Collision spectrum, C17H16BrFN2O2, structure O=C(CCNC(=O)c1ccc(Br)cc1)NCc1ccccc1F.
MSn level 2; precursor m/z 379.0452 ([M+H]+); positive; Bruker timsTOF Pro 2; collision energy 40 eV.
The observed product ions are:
182.9447 100
109.0451 39 C7H6F+
180.0820 5 C10H11FNO+
154.9494 5 C6H4Br+
